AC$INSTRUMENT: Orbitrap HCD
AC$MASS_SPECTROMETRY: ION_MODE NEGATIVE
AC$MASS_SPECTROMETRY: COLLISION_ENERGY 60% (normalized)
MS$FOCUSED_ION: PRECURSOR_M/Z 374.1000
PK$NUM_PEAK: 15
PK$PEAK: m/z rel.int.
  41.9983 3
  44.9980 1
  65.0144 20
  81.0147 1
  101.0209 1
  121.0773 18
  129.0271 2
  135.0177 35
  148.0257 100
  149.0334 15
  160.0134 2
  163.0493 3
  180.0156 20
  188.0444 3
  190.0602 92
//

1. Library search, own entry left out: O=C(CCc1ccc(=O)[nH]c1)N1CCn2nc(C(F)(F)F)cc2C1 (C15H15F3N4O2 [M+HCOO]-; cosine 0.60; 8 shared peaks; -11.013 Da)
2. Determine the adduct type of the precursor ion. [M+Cl]-
3. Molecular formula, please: C15H16F3N5O
4. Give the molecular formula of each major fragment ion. 190.0602 C7H7F3N3-; 135.0177 C4H2F3N2-; 65.0144 C3HN2-
5. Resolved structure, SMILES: Cc1cc(NC(=O)N2CCn3nc(C(F)(F)F)cc3C2)cc(C)n1
